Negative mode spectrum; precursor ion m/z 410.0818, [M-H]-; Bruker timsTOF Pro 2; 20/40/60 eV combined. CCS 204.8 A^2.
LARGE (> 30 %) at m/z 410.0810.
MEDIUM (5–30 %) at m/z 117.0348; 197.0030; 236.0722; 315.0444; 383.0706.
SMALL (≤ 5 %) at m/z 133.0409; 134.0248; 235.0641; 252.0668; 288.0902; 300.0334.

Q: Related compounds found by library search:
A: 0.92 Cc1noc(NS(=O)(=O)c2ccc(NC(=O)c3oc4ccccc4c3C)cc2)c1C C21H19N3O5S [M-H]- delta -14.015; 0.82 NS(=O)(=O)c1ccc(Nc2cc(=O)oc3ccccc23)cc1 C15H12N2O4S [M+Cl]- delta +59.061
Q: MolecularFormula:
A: C20H17N3O5S
Q: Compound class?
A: Benzenoids / Benzene and substituted derivatives
Q: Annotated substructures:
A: amide, sulfonamide, benzene ring, furan
Q: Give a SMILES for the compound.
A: Cc1noc(NS(=O)(=O)c2ccc(NC(=O)c3cc4ccccc4o3)cc2)c1C
